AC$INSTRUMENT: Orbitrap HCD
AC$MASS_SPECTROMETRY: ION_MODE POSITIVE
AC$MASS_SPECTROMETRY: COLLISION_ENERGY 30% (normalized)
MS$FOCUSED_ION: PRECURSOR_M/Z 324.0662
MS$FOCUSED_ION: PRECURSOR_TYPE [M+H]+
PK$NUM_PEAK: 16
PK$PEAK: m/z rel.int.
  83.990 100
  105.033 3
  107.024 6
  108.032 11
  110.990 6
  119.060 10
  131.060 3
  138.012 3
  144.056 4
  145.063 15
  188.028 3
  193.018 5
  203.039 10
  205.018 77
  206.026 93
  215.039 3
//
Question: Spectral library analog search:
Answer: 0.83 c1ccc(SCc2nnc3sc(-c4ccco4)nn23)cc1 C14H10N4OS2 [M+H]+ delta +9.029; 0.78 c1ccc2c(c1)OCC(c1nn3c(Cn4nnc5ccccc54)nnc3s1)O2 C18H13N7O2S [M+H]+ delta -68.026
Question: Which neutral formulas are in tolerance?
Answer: C14H9N7OS (0.0 ppm), C9H20F2NO3PS2 (-0.3 ppm), C13H13F4NO2S (-4.3 ppm); 39 CHNOPSFCl formulas within 5 ppm
Question: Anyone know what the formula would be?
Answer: C14H9N7OS
Question: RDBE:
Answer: 14
Question: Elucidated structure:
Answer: c1coc(-c2nn3c(Cn4nnc5ccccc54)nnc3s2)c1
